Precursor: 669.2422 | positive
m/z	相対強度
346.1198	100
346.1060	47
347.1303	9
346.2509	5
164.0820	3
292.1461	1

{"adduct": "[2M+Na]+", "formula": "C18H17N3O3", "precursor_ion": "C36H34N6NaO6+", "groups": "amide; benzene ring; pyridine", "smiles": "O=C(CCCc1ncc(-c2ccccc2)o1)Nc1cnccc1O", "instrument": "Bruker timsTOF Pro 2", "collision_energy": "40 eV", "ccs": "253.8"}
